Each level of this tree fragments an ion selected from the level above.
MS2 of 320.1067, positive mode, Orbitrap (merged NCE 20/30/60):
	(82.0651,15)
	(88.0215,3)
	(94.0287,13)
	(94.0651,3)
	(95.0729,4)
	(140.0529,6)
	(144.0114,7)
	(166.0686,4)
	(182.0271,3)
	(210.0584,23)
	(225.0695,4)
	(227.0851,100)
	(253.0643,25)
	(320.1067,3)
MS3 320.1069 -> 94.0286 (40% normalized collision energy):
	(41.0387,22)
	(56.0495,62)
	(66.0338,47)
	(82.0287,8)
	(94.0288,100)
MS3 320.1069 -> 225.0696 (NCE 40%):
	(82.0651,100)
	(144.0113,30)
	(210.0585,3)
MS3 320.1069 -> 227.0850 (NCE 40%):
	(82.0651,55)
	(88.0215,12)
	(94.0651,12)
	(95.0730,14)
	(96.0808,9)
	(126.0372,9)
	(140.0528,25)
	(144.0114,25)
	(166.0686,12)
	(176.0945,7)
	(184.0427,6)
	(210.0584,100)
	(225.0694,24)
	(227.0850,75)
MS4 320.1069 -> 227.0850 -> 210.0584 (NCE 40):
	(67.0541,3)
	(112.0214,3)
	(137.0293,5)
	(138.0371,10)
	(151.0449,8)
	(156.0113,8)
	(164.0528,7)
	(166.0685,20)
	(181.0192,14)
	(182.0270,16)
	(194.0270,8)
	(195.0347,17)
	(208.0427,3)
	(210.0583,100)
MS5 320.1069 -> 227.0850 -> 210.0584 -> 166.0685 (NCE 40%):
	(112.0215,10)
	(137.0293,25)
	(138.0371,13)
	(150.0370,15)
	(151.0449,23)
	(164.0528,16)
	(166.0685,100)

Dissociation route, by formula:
C15H18N3O3S+ -(C10H14N2O2S)-> C5H4NO+
C15H18N3O3S+ -(C5H5NO)-> C10H13N2O2S+
C15H18N3O3S+ -(C5H3NO)-> C10H15N2O2S+ -(H3N)-> C10H12NO2S+ -(CO2)-> C9H12NS+
Q: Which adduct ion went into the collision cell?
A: [M+H]+
Q: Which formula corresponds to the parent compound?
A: C15H17N3O3S
Q: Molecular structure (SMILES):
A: Cc1nc(C2CCN(C(=O)c3ccc[nH]3)CC2)sc1C(=O)O
Q: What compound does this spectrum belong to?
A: 4-methyl-2-[1-(1H-pyrrole-2-carbonyl)piperidin-4-yl]-1,3-thiazole-5-carboxylic acid
